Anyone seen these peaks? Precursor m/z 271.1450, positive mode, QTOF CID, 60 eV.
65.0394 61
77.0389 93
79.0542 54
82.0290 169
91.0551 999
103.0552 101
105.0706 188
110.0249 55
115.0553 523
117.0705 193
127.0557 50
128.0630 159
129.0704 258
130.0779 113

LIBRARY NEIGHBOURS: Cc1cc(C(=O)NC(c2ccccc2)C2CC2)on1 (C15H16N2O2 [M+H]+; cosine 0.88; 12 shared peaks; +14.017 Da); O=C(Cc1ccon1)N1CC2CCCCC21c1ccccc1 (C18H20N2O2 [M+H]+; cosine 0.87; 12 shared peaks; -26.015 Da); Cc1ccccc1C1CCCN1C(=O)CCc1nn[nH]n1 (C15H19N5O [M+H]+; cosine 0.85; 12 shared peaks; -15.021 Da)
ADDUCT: [M+H]+
FORMULA: C16H18N2O2
FRAGMENTS: 129.0704 C10H9+; 115.0553 C9H7+; 91.0551 C7H7+
SMILES: c1ccccc1CC(NC(=O)c1cc(C)no1)C1CC1
